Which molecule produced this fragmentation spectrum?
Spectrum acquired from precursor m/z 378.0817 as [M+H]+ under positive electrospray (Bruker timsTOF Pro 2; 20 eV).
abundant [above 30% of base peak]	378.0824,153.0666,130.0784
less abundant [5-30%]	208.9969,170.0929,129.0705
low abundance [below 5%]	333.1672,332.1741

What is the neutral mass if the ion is [M+H]+? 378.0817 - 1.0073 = 377.0744 Da.
Allowing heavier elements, C17H20BrN3O2 fits at +1.4 ppm (RDBE 9).
Proposed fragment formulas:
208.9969 C10H10Br+, loss of C7H11N3O2
170.0929 C7H12N3O2+, loss of C10H9Br
153.0666 C7H9N2O2+, loss of C10H12BrN
130.0784 C10H10+, loss of C7H11BrN3O2
129.0705 C10H9+, loss of C7H12BrN3O2
Portions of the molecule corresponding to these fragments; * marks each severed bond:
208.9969 *C1CC(c2ccc(Br)cc2)C1
170.0929 *NC(=O)c1ccn(CCOC)n1
153.0666 *C(=O)c1ccn(CCOC)n1
130.0784 *c1ccc(C2CC(*)C2)cc1
The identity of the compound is COCCn1ccc(C(=O)NC2CC(c3ccc(Br)cc3)C2)n1, formula C17H20BrN3O2.
